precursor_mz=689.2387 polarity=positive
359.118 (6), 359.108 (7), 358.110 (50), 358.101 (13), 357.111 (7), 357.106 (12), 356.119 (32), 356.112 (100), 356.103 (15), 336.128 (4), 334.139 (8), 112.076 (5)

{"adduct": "[2M+Na]+", "formula": "C17H20ClN3O2", "fragments": "112.076 C6H10NO+", "smiles": "CC1CCCC(C)N1C(=O)Cn1cnc2ccc(Cl)cc2c1=O", "instrument": "Bruker timsTOF Pro 2", "collision_energy": "60 eV", "ccs": "256.5"}
